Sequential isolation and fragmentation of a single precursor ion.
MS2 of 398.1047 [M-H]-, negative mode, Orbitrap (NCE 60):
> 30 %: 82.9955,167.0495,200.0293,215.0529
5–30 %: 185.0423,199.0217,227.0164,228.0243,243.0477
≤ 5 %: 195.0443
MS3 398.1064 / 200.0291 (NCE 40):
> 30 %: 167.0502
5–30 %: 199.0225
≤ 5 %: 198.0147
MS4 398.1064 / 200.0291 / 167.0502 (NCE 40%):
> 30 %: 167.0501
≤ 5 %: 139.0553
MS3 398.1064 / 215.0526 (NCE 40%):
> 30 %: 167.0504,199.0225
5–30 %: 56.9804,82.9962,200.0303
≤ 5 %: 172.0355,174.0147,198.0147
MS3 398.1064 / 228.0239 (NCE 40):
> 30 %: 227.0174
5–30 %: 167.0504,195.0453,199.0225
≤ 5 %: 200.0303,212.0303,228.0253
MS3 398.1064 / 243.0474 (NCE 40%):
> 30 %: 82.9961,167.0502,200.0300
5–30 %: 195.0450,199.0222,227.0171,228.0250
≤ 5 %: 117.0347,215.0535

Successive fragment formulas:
C21H20NO5S-, minus C8H9NO4 gives C13H11OS-
C21H20NO5S-, minus C8H12NO3 gives C13H8O2S-
C21H20NO5S-, minus C7H9NO3 gives C14H11O2S-
Formula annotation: C21H21NO5S. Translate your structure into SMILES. COc1cccc(C2C(C(=O)c3cccs3)=C(O)C(=O)N2CC2CCCO2)c1.
